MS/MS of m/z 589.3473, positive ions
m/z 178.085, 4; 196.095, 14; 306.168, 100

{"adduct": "[2M+Na]+", "formula": "C15H25NO4", "precursor_ion": "C30H50N2NaO8+", "fragments": "306.168 C15H25NNaO4+, 196.095 C8H15NNaO3+, 178.085 C8H13NNaO2+", "groups": "carboxylic acid, amide", "smiles": "O=C(O)CCN(CC1CCCO1)C(=O)C1CCCCC1", "name": "3-{1-cyclohexyl-N-[(oxolan-2-yl)methyl]formamido}propanoic acid", "instrument": "Bruker timsTOF Pro 2", "collision_energy": "40 eV", "ccs": "244.2"}
